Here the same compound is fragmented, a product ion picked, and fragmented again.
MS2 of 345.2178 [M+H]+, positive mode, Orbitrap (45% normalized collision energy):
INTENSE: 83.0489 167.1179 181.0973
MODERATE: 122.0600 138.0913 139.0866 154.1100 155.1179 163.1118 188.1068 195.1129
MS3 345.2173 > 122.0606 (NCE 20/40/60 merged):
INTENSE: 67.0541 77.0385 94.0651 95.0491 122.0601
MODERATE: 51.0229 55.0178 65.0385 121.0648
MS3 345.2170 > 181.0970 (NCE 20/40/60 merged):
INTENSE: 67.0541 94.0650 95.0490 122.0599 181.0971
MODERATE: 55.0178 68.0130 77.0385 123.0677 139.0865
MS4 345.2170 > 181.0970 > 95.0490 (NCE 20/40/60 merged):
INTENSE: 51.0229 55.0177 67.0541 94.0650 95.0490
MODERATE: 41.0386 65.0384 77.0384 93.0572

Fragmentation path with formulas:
C20H29N2O3+ -(C13H21NO2)-> C7H8NO+
C20H29N2O3+ -(C11H16O)-> C9H13N2O2+ -(C3H6N2O)-> C6H7O+
What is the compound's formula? C20H28N2O3. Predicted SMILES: Cc1ccc(C(C)C)c(OCC(=O)NN=C2CC(=O)CC(C)(C)C2)c1.
